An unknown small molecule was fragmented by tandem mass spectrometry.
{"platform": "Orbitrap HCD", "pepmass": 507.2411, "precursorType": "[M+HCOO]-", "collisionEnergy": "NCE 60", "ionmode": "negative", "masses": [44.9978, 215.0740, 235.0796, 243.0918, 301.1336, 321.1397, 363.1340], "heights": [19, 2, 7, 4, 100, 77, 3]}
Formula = C27H31FN4O2
Smiles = c12ccc(F)cc1c(C(=O)NCCN1CCCC1)cc(-c1ccc(CN3CCOCC3)cc1)n2
